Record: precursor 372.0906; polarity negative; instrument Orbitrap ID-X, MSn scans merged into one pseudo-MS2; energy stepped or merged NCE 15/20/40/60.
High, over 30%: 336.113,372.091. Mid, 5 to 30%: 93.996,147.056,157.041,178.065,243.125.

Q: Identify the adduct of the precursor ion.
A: [M+Cl]-
Q: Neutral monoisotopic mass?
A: 337.1209
Q: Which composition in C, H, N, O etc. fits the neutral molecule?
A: C14H19N5O3S
Q: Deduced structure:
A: CNS(=O)(=O)N1CCN(C(=O)Cc2c[nH]c3ncccc23)CC1
